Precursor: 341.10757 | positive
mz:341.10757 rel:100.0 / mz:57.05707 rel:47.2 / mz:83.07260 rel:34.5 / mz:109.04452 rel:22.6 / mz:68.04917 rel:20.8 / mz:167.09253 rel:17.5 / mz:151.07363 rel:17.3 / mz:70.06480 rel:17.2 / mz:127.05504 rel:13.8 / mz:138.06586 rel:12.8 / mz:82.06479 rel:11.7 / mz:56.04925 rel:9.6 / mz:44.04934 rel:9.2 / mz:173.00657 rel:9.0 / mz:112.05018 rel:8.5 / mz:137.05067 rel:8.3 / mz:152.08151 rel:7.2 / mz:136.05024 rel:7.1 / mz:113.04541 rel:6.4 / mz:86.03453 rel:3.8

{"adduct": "[M+H]+", "neutral_mass": "340.1005", "candidate_formulas": "C14H17FN4O3S (-0.7 ppm), C14H15ClF2N6 (-3.5 ppm), C16H18ClF5 (-4.2 ppm), C24H17Cl (-4.7 ppm); 44 CHNOPSFCl formulas within 5 ppm", "formula": "C14H17FN4O3S", "fragments": "109.04452 C7H6F+, 83.07260 C5H9N+, 57.05707 C3H7N+", "diagnostic_ions": "109.04452 = fluorobenzyl", "rdbe": "8", "smiles": "C1CCC(c2n[nH]c(=O)[nH]2)CN1S(=O)(=O)c1cc(C)cc(F)c1", "name": "5-[1-(3-fluoro-5-methylbenzenesulfonyl)piperidin-3-yl]-2,3-dihydro-1H-1,2,4-triazol-3-one", "instrument": "Orbitrap ID-X", "collision_energy": "NCE 20/45/60 merged"}
